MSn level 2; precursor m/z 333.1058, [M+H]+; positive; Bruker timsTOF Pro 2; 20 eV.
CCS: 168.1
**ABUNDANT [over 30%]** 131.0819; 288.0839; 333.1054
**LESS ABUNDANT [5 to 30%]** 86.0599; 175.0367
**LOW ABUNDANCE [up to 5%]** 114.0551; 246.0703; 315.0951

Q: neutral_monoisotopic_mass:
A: 332.0984
Q: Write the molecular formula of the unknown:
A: C14H15F3N2O4
Q: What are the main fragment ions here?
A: 288.0839 C13H13F3NO3+; 131.0819 C5H11N2O2+; 86.0599 C4H8NO+
Q: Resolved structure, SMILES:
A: NC(=O)C1CN(C(=O)Cc2ccc(OC(F)(F)F)cc2)CCO1
Q: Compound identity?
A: 4-{2-[4-(trifluoromethoxy)phenyl]acetyl}morpholine-2-carboxamide
